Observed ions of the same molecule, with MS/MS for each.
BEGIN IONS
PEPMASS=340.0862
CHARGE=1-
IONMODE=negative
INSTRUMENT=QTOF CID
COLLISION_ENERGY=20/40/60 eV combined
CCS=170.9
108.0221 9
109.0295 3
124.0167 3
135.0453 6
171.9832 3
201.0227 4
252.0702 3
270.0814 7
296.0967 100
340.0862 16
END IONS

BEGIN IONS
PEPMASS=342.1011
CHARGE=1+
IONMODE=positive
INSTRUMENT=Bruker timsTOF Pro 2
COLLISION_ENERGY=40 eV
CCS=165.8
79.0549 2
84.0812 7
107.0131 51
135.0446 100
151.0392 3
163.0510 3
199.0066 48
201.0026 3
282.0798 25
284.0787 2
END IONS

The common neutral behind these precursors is 341.0935 from 340.0862 as [M-H]-; 341.0938 from 342.1011 as [M+H]+.
{"formula": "C15H19NO6S", "fragments": "from the [M+H]+ precursor, 282.0798 C13H16NO4S+, 199.0066 C8H7O4S+, 135.0446 C8H7O2+, 107.0131 C6H3O2+, 84.0812 C5H10N+", "smiles": "O=C(O)CC1CCCCN1S(=O)(=O)c1cccc2c1OCCO2", "name": "2-[1-(2,3-dihydro-1,4-benzodioxine-5-sulfonyl)piperidin-2-yl]acetic acid"}
